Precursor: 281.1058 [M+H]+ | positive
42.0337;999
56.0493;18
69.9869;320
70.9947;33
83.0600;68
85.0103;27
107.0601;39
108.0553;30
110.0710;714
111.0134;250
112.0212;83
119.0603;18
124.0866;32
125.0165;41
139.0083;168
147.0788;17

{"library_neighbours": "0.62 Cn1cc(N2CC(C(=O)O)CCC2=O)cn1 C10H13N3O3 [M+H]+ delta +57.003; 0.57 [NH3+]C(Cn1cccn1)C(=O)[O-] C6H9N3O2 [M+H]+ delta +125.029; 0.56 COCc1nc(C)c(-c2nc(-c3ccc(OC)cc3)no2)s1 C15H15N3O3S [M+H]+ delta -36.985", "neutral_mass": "280.0994", "formula": "C12H16N4O2S", "fragments": "111.0134 C5H5NS+, 110.0710 C5H8N3+, 42.0337 C2H4N+", "smiles": "COCc1nc(C)c(C(=O)N(C)c2cnn(C)c2)s1", "instrument": "Orbitrap ID-X", "collision_energy": "60% (normalized)"}
